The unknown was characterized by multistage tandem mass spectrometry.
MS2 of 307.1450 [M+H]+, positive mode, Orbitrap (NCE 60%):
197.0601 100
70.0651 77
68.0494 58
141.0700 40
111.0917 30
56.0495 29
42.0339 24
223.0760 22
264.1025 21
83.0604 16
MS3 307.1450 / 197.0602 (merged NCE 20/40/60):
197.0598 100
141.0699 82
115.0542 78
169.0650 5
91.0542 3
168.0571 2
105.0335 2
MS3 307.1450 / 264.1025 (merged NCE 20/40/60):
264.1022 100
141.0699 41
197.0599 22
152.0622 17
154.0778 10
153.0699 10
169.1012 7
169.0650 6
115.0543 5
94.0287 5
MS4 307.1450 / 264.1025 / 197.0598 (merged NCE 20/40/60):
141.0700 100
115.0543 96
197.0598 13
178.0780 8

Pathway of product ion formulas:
C19H19N2O2+, minus C6H10N2 gives C13H9O2+
C19H19N2O2+, minus C2H5N gives C17H14NO2+, minus C4H5N gives C13H9O2+
Question: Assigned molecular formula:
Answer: C19H18N2O2
Question: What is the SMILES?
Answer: O=c1cc(N2CCNCC2)oc2c(-c3ccccc3)cccc12
